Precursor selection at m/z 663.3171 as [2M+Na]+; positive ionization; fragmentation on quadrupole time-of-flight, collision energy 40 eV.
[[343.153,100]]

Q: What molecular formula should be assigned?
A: C19H20N4O
Q: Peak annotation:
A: 343.153 C19H20N4NaO+
